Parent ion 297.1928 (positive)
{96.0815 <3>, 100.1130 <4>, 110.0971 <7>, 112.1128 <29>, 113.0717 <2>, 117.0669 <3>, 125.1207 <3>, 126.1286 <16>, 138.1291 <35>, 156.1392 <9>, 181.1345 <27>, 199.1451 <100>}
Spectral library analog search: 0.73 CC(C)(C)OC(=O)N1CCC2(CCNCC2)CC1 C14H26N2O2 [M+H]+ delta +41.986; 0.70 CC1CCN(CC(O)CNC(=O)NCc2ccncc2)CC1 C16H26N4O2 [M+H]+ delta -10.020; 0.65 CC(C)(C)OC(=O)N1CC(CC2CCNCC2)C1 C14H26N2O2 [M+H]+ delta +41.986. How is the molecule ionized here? [M+H]+. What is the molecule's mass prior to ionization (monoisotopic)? 296.1848. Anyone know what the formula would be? C14H24N4O3. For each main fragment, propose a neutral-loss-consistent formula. 199.1451 C10H19N2O2+; 181.1345 C10H17N2O+; 138.1291 C9H16N+; 126.1286 C8H16N+; 112.1128 C7H14N+. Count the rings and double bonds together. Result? 5. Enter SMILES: C1CN(CC(O)CNC(=O)Nc2cc(C)no2)CCC1C. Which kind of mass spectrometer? Bruker timsTOF Pro 2. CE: 40 eV. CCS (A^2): 174.4.
